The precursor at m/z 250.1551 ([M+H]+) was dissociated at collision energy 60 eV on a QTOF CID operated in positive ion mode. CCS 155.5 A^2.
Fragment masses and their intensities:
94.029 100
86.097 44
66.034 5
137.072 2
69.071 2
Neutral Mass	249.1477
Precursor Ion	C13H20N3O2+
Fragments	94.029 C5H4NO+; 86.097 C5H12N+; 66.034 C4H4N+
Formula	C13H19N3O2
Rdbe	6
Groups	amide; lactam; piperazine
Name	3-methyl-3-propyl-4-(1H-pyrrole-2-carbonyl)piperazin-2-one
Smiles	c1cc[nH]c1C(=O)N1CCNC(=O)C1(C)CCC
